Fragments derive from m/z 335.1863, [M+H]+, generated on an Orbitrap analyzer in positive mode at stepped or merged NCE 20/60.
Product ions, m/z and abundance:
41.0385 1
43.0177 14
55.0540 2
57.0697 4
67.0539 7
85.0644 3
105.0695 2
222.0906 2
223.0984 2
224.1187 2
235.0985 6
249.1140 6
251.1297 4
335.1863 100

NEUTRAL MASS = 334.1794
PRECURSOR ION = C20H23N4O+
FRAGMENTS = 251.1297 C15H15N4+; 249.1140 C15H13N4+; 235.0985 C14H11N4+; 85.0644 C5H9O+; 67.0539 C5H7+; 57.0697 C4H9+; 43.0177 C2H3O+
DIAGNOSTIC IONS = 57.0697 = butyl cation
FORMULA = C20H22N4O
RDBE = 12
GROUPS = aniline nitrogen; nitrile; benzene ring; pyridine; imidazole
SMILES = CCc1c(C)c(C#N)c2nc3ccccc3n2c1NCC1CCCO1
